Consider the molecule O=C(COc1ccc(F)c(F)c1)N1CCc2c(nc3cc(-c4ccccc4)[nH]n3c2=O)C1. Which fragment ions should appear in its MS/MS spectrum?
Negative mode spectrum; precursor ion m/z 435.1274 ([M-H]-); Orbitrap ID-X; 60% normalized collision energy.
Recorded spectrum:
129.015 14
208.076 9
235.087 6 C15H11N2O-
236.082 3 C14H10N3O-
247.074 3
261.077 9 C15H9N4O-
263.093 100 C15H11N4O-
265.109 5 C15H13N4O-
305.104 5 C17H13N4O2-
